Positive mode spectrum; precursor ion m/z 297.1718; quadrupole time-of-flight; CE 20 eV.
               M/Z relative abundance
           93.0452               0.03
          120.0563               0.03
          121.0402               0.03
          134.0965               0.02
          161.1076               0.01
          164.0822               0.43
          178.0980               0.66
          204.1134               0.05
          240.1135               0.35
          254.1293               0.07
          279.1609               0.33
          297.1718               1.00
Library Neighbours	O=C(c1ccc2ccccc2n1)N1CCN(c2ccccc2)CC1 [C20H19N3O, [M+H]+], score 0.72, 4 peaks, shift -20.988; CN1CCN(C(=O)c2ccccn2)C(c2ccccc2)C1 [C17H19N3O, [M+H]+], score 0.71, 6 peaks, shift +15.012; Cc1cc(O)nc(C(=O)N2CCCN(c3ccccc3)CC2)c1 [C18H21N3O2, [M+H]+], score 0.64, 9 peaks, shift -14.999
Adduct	[M+H]+
Candidate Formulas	C17H20N4O (+2.7 ppm), C9H24N6O3S (+4.9 ppm), C11H22F2N4O3 (-5.0 ppm), C16H24O5 (+7.3 ppm); 20 CHNOPSFCl formulas within 10 ppm
Formula	C17H20N4O
Precursor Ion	C17H21N4O+
Neutral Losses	H2O (water) to 279.1609
Rdbe	10
Smiles	CC1CN(c2ccccc2)CCN1C(=O)c1cc(N)ccn1
